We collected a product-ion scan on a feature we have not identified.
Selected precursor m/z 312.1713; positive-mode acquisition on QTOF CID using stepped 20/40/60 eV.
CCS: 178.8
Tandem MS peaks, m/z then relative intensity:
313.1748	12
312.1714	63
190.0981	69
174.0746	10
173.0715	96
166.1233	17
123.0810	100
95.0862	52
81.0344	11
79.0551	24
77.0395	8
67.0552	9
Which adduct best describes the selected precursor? [M+H]+. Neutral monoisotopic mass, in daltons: 311.1634. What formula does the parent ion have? C18H22N3O2+. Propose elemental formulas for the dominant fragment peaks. 190.0981 C10H12N3O+, 173.0715 C10H9N2O+, 166.1233 C10H16NO+, 123.0810 C8H11O+, 95.0862 C7H11+, 81.0344 C5H5O+, 79.0551 C6H7+, 67.0552 C5H7+. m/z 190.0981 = C10H12N3O+. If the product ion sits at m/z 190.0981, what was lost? C8H10O. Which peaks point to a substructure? 77.0395 = phenyl. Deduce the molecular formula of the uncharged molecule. C18H21N3O2. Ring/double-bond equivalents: 10. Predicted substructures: amide; benzene ring. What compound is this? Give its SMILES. O=C(NCCn1ncc2ccccc2c1=O)C1C2CCCCC21. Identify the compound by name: N-[2-(1-oxo-1,2-dihydrophthalazin-2-yl)ethyl]bicyclo[4.1.0]heptane-7-carboxamide.
